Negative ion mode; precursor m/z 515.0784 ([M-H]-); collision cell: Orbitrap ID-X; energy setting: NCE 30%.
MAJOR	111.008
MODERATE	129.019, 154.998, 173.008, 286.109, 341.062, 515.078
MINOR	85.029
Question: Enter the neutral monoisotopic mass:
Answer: 516.0874
Question: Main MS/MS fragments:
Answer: 111.008 C5H3O3-, 85.029 C4H5O2-
Question: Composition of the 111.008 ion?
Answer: C5H3O3-
Question: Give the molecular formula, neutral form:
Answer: C20H23BCl2N2O9
Question: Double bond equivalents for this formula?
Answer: 10
Question: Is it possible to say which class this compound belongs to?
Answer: Benzenoids > Benzene and substituted derivatives > Benzoic acids and derivatives
Question: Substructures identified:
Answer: carboxylic acid, lactone, amide, benzene ring, aryl chloride
Question: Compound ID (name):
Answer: Ixazomib
Question: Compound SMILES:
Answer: O=C(O)CC1(CC(=O)O)OB(C(CC(C)C)NC(=O)CNC(=O)c2cc(Cl)ccc2Cl)OC1=O
